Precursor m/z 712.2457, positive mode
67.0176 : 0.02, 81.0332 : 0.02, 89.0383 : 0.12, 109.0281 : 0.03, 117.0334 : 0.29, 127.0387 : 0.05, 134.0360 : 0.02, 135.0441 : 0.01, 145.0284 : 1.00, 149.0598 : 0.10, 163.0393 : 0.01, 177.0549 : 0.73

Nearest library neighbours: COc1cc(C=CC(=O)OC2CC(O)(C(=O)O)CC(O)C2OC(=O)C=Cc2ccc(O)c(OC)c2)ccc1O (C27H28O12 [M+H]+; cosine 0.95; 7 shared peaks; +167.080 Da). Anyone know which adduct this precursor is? [M+NH4]+. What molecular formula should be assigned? C32H38O17. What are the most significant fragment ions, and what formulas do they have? 177.0549 C10H9O3+, 149.0598 C9H9O2+, 145.0284 C9H5O2+, 127.0387 C6H7O3+, 117.0334 C8H5O+, 109.0281 C6H5O2+, 89.0383 C7H5+. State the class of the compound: Phenylpropanoids and polyketides > Cinnamic acids and derivatives > Hydroxycinnamic acids and derivatives. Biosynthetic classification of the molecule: Shikimates and Phenylpropanoids > Phenylpropanoids (C6-C3). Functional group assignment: ester; phenol; alcohol; methoxy; glycoside; benzene ring. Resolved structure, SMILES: COc1cc(C=CC(=O)OCC2OC(CO)(OC3OC(CO)C(O)C(O)C3O)C(OC(=O)C=Cc3ccc(O)c(OC)c3)C2O)ccc1O. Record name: helonioside A. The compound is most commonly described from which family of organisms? Smilacaceae. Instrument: Orbitrap ID-X. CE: NCE 60.
